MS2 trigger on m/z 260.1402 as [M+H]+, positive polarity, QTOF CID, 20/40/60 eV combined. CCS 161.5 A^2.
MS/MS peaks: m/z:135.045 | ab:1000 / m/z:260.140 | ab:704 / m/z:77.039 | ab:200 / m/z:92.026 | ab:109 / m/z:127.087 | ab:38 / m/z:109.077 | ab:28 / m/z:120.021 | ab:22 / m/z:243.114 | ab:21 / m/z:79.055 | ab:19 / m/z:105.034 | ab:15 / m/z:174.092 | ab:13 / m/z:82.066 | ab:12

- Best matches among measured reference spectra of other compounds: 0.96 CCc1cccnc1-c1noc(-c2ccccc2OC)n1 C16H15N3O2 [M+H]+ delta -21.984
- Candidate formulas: C11H18FN3O3 (-1.1 ppm), C14H17N3O2 (+3.3 ppm), C8H19F2N3O4 (-5.6 ppm), C11H21ClF3N (+5.6 ppm); 13 CHNOPSFCl formulas within 10 ppm
- Which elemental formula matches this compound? C14H17N3O2
- Fragment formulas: 77.039 C6H5+
- Marker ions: 77.039 = phenyl
- Elucidated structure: c1(C2CCNCC2)noc(-c2ccccc2OC)n1
